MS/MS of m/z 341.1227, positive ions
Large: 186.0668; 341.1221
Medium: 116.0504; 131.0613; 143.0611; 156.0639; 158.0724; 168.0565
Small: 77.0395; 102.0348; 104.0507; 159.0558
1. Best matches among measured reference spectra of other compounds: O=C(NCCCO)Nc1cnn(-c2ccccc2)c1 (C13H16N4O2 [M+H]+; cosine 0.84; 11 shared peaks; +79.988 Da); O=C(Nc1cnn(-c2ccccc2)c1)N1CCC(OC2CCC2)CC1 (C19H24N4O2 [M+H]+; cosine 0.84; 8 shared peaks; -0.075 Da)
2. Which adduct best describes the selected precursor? [M+H]+
3. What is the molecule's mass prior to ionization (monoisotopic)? 340.1147
4. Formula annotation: C15H15F3N4O2
5. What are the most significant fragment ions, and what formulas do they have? 156.0639 C5H9F3NO+; 116.0504 C5H7FNO+
6. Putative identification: 3-methoxy-N-(1-phenyl-1H-pyrazol-4-yl)-3-(trifluoromethyl)azetidine-1-carboxamide
7. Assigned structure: COC1(C(F)(F)F)CN(C(=O)Nc2cnn(-c3ccccc3)c2)C1
8. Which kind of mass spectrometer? Bruker timsTOF Pro 2
9. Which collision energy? stepped 20/40/60 eV
10. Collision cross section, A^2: 257.4
